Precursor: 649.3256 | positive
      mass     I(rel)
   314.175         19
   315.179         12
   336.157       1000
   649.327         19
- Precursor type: [2M+Na]+
- Deduce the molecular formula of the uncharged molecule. C19H23NO3
- Which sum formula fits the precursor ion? C38H46N2NaO6+
- Annotate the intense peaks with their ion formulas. 336.157 C19H23NNaO3+
- MS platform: Bruker timsTOF Pro 2
- Collision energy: 20 eV
- CCS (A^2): 268.3
